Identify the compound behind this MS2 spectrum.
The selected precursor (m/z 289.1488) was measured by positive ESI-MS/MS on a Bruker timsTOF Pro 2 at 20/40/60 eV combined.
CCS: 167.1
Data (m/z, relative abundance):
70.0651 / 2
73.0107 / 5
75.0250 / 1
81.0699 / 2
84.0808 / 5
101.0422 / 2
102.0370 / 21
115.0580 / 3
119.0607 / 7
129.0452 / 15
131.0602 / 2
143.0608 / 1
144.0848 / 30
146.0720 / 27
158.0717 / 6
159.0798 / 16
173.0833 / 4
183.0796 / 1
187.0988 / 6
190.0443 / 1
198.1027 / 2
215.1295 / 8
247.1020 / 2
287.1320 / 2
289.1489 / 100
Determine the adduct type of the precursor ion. [M+H]+. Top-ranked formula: C15H20N4S. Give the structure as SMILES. CC1CN(Cc2nc(N)c3ccccc3n2)CC(C)S1.
